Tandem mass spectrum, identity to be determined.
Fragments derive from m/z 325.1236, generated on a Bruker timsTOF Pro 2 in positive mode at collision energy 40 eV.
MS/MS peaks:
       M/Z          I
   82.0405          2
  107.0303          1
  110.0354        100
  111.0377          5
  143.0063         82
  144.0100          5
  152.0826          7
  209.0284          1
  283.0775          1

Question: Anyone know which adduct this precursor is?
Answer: [M+H]+
Question: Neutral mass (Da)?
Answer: 324.1153
Question: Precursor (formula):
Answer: C15H19ClFN4O+
Question: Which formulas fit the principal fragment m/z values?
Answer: 152.0826 C7H10N3O+, 143.0063 C7H5ClF+, 110.0354 C4H4N3O+
Question: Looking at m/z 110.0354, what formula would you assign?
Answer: C4H4N3O+
Question: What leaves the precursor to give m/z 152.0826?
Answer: C8H9ClFN
Question: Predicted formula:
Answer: C15H18ClFN4O
Question: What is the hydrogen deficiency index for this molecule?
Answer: 8
Question: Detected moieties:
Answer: urea, benzene ring, pyrazole, aryl fluoride, aryl chloride
Question: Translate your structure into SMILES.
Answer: CC(C)n1cc(NC(=O)N(C)Cc2ccc(Cl)c(F)c2)cn1
